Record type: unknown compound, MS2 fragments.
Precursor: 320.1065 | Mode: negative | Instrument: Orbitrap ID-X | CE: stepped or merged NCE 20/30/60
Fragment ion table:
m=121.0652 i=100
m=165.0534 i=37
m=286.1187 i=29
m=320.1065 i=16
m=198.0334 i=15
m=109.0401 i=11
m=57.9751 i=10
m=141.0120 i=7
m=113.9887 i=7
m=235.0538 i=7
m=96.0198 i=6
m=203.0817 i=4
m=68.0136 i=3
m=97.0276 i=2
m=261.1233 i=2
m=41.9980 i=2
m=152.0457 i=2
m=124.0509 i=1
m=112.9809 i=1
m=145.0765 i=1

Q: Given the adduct [M-H]-, what is the neutral mass? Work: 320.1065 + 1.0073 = 321.1138 Da.
5 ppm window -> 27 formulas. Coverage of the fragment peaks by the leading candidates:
C10H20ClN7OS -0.3 ppm, 100%
C9H20N7O2PS +0.3 ppm, 100%
C15H19N3O3S -2.9 ppm, 100%
Fragment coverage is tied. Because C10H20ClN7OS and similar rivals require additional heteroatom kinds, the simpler C15H19N3O3S is chosen (-2.9 ppm; RDBE 8).
Interpreting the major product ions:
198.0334 C7H8N3O2S-, loss of C8H10O
141.0120 C5H5N2OS-, loss of C10H13NO2
121.0652 C8H9O-, loss of C7H9N3O2S
113.9887 C3H2N2OS-, loss of C12H16NO2
57.9751 CNS-, loss of C14H18N2O3
Observed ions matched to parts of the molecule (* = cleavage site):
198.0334 *CC(=O)NNC(=S)NC(=O)C1CC1
141.0120 *NC(=S)NC(=O)C1CC1
121.0652 *Oc1c(C)cccc1C
113.9887 *CC(=O)NNC(*)=S
Structure: Cc1cccc(C)c1OCC(=O)NNC(=S)NC(=O)C1CC1 (C15H19N3O3S).
